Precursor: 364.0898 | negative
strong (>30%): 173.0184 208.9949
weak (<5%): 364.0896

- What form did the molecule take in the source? [M-H]-
- What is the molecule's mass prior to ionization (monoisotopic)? 365.0965
- Possible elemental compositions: C11H19ClF3N3O5 (+1.5 ppm), C17H20ClN3O2S (+1.6 ppm), C13H10F3N9O (+2.8 ppm), C12H22F3NO4S2 (+7.8 ppm), C14H21ClF5NS (-8.9 ppm); 115 CHNOPSFCl formulas within 10 ppm
- Empirical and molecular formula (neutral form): C17H20ClN3O2S
- Fragment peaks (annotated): 208.9949 C9H6ClN2S-, 173.0184 C9H5N2S-
- Give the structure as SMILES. O=C(Nc1cccnc1-c1ccc(Cl)s1)NC1CCC(CO)CC1
- Instrument: Bruker timsTOF Pro 2
- CE: 20 eV
- Collision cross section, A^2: 186.4
